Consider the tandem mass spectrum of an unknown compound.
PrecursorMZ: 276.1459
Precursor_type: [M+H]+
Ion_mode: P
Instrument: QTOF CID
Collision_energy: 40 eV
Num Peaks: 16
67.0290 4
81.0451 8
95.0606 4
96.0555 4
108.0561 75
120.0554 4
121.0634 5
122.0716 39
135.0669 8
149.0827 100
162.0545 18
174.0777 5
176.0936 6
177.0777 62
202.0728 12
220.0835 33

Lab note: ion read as [M+H]+, so M = 276.1459 - 1.0073 = 275.1386 Da.
11 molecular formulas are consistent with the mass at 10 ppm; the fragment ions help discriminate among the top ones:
C13H17N5O2 +1.4 ppm, 100%
C11H22N3O3P -4.6 ppm, 94%
C12H21NO6 +6.3 ppm, 89%
Fragment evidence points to C13H17N5O2; deviation +1.4 ppm, 8 rings plus double bonds.
Peak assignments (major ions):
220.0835 C9H10N5O2+, loss of butene (C4H8)
202.0728 C9H8N5O+, loss of C4H10O
176.0936 C8H10N5+, loss of C5H8O2
174.0777 C8H8N5+, loss of C5H10O2
Structural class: Imidazopyrimidines
So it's CC(C)Cn1c(=O)c2c(nc3[nH]c(C)cn32)n(C)c1=O, which fits C13H17N5O2.
